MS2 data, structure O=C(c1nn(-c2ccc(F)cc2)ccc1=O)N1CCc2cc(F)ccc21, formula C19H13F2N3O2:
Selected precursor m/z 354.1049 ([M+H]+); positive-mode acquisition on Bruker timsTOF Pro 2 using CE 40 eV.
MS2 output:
Product m/z, rel_int %, ion
134.041, 18, 
137.064, 2, C8H8FN+
141.045, 4, C9H5N2+
160.044, 4, 
161.052, 5, 
189.046, 100, 
217.042, 10, C11H6FN2O2+
